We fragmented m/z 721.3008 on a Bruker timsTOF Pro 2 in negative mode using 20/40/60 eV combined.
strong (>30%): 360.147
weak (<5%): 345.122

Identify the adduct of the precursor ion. [2M-H]-. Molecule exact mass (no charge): 361.1539. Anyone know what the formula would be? C20H19N5O2. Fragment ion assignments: 360.147 C20H18N5O2-.
